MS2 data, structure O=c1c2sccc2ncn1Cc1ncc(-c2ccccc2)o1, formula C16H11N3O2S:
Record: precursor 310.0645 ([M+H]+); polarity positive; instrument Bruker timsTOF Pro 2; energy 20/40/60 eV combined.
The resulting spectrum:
Intense (over 30%): m/z 103.055 158.061 [C10H8NO+]
Moderate (5 to 30%): m/z 77.039 [C6H5+] 105.034
Faint (up to 5%): m/z 310.065 [C16H12N3O2S+]
